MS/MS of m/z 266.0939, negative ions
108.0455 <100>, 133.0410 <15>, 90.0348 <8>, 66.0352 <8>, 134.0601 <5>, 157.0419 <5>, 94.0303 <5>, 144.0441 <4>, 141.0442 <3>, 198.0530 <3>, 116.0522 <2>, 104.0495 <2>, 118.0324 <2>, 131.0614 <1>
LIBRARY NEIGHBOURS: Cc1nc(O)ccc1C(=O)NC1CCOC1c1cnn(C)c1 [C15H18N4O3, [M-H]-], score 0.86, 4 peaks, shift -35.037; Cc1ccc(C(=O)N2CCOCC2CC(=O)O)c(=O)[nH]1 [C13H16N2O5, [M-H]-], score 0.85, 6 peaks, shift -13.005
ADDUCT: [M-H]-
NEUTRAL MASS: 267.1008
CANDIDATE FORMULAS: C15H13N3O2 (+1.5 ppm), C13H18NO3P (-4.7 ppm), C10H13F4N3O (+6.4 ppm), C11H19ClFNO3 (-9.6 ppm), C9H18ClN3O4 (+9.7 ppm); 20 CHNOPSFCl formulas within 10 ppm
FORMULA: C15H13N3O2
FRAGMENTS: 134.0601 C8H8NO-, 133.0410 C7H5N2O-, 108.0455 C6H6NO-, 90.0348 C6H4N-, 66.0352 C4H4N-
GROUPS: amide, nitrile, benzene ring, pyridine
SMILES: c1(CC#N)ccc(NC(=O)c2ccc(C)[nH]c2=O)cc1
NAME: N-[4-(cyanomethyl)phenyl]-6-methyl-2-oxo-1,2-dihydropyridine-3-carboxamide
INSTRUMENT: Bruker timsTOF Pro 2
COLLISION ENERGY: 60 eV
CCS: 164.3
